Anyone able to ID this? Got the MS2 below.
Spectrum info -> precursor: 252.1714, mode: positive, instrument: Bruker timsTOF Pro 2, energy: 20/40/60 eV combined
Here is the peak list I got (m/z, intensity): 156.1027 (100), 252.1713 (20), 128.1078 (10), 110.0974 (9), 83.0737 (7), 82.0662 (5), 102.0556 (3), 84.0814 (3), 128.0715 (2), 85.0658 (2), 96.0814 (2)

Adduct [M+H]+ -> M = 252.1714 - 1.0073 = 251.1641 Da
Of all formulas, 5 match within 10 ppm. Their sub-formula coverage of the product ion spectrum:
C10H22FN3O3 -1.6 ppm, 17%
C13H21N3O2 +3.0 ppm, 100%
C11H26NO3P -3.6 ppm, 17%
C8H22ClN7 +6.4 ppm, 7%
Formula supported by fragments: C13H21N3O2, +3.0 ppm, RDBE 5.
So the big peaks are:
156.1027 C8H14NO2+, loss of C5H8N2
128.1078 C7H14NO+, loss of C6H8N2O
110.0974 C7H12N+, loss of C6H10N2O2
102.0556 C4H8NO2+, loss of C9H14N2
83.0737 C5H9N+, loss of C8H13N2O2
82.0662 C5H8N+, loss of C8H14N2O2
Substructures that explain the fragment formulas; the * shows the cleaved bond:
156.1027 *C1CCCN(C(C)C(=O)O)C1
110.0974 *C1CCCN(C(*)C)C1
83.0737 *C1CCCN(*)C1
82.0662 *C1CCCN(*)C1
What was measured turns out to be Cc1cc(C)n(C2CCCN(C(C)C(=O)O)C2)n1, i.e. C13H21N3O2.
